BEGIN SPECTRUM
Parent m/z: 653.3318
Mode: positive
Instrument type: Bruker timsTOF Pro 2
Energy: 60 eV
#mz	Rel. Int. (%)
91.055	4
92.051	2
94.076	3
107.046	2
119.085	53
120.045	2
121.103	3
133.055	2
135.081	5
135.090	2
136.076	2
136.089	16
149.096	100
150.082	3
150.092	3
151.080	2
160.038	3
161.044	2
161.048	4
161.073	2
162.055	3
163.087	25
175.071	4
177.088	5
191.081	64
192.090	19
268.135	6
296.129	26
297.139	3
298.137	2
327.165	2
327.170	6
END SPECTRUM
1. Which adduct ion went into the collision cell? [2M+H]+
2. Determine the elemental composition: C19H22N2O3
3. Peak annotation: 150.092 C9H12NO+, 91.055 C7H7+
4. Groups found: amide, benzene ring
5. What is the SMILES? CNC(=O)c1cccc(NC(=O)COc2c(C)ccc(C)c2C)c1
